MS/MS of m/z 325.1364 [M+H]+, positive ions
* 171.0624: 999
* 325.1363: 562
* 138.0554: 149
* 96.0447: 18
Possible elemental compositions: C16H18F2N2O3 (+1.8 ppm), C11H22ClFN6S (-2.5 ppm), C13H22ClF5O (+3.7 ppm), C13H25ClN2O3S (+5.2 ppm); 48 CHNOPSFCl formulas within 10 ppm
So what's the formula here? C16H18F2N2O3
Can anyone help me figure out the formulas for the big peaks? 171.0624 C9H9F2O+, 138.0554 C7H8NO2+
Structure, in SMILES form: CCc1noc(C)c1C(=O)NCc1cccc(OCC(F)F)c1
Can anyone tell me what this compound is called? N-{[3-(2,2-difluoroethoxy)phenyl]methyl}-3-ethyl-5-methyl-1,2-oxazole-4-carboxamide
MS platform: Bruker timsTOF Pro 2
Energy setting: 20 eV
Collision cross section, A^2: 175.3
